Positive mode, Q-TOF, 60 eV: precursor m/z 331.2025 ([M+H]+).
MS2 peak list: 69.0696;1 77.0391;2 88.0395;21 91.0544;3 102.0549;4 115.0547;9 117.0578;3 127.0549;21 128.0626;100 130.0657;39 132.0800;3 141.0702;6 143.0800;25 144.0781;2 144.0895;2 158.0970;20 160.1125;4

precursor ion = C19H27N2O3+
formula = C19H26N2O3
smiles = COC(=O)NC(CC(C)C)C(=O)N1Cc2ccccc2C2(CC2)C1
